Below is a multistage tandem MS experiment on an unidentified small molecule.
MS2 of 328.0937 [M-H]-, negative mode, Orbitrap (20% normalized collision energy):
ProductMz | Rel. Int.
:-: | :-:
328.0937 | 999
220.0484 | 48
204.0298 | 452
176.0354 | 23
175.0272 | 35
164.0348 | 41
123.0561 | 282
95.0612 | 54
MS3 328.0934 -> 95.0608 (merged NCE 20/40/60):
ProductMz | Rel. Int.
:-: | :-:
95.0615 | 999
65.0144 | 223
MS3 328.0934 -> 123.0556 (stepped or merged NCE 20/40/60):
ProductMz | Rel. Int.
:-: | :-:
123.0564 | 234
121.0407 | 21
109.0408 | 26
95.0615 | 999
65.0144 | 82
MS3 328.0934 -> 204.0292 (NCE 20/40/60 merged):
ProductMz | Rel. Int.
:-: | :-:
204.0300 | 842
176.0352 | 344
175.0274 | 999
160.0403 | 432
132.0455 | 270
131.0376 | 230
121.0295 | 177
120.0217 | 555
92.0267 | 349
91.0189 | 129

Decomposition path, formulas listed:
C16H14N3O5- -(C11H7NO5)-> C5H7N2-
C16H14N3O5- -(C10H7NO4)-> C6H7N2O-
C16H14N3O5- -(C6H8N2O)-> C10H6NO4-
Formula	C16H15N3O5
Smiles	CC(=NNC(=O)CNC(=O)c1ccc2c(c1)OCO2)c1ccco1
